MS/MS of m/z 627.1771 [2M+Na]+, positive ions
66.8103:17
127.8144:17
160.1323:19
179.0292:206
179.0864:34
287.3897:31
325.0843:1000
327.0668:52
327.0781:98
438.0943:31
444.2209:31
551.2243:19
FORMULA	C15H15ClN4O
NAME	N-[(4-aminopyrimidin-2-yl)methyl]-2-(3-chlorophenyl)cyclopropane-1-carboxamide
SMILES	Nc1ccnc(CNC(=O)C2CC2c2cccc(Cl)c2)n1
INSTRUMENT	Bruker timsTOF Pro 2
COLLISION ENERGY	60 eV
CCS	233.2
